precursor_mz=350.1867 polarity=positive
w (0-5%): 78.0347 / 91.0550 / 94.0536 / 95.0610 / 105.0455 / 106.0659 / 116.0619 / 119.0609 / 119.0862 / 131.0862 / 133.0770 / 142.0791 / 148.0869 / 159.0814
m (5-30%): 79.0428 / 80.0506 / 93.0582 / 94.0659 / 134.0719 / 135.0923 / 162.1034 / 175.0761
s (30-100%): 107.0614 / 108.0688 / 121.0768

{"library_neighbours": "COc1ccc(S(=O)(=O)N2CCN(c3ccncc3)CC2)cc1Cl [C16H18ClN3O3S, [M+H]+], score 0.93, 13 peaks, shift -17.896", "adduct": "[M+H]+", "formula": "C21H23N3O2", "smiles": "Cc1ccc2c(CN3CCN(c4ccncc4)CC3)cc(=O)oc2c1C", "instrument": "Bruker timsTOF Pro 2", "collision_energy": "60 eV", "ccs": "193.1"}
